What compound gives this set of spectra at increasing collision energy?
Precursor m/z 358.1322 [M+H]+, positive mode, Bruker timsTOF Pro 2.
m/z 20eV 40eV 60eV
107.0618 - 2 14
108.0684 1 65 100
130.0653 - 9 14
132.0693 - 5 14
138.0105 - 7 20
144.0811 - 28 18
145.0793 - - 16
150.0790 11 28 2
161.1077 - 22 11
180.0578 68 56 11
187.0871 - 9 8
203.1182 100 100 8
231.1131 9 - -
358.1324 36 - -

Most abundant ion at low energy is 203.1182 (C12H15N2O+); at high energy it is 108.0684 (C6H8N2+).
- Anyone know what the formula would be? C19H20ClN3O2
- Suggested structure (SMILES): CC(=O)Nc1ccc(NC2CCCN(c3ccccc3Cl)C2=O)cc1
- Name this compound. N-(4-{[1-(2-chlorophenyl)-2-oxopiperidin-3-yl]amino}phenyl)acetamide
